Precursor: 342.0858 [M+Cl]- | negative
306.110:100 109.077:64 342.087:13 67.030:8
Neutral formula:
C12H19F2N3O2S
Enter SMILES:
CC(C)n1cc(S(=O)(=O)NC2CCC(F)(F)CC2)cn1
Which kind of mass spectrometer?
Orbitrap ID-X
CE:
NCE 15/20/60 merged
